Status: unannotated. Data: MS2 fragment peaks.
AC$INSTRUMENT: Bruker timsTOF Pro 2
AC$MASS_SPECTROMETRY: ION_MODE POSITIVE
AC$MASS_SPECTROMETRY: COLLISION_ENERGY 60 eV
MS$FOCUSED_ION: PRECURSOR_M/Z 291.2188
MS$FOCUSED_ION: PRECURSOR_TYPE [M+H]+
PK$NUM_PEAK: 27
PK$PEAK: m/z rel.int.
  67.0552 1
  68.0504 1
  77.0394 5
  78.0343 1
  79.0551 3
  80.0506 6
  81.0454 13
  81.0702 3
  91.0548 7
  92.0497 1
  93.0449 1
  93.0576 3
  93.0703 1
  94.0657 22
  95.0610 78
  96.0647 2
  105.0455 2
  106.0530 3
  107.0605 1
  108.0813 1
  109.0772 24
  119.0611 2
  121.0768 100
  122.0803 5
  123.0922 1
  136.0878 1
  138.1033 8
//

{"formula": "C16H26N4O", "smiles": "NC1CCCCCCC1C(=O)N1CCCc2n[nH]cc2C1", "name": "2-{2H,4H,5H,6H,7H,8H-pyrazolo[4,3-c]azepine-5-carbonyl}cyclooctan-1-amine"}
